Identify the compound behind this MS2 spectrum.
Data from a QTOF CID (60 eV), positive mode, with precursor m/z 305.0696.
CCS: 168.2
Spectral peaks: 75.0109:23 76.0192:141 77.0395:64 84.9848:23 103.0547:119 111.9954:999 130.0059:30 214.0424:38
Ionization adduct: [M+H]+. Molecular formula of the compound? C15H13ClN2O3. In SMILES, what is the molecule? c1c(Cl)ccnc1C(=O)NC(Cc1ccccc1)C(=O)O.
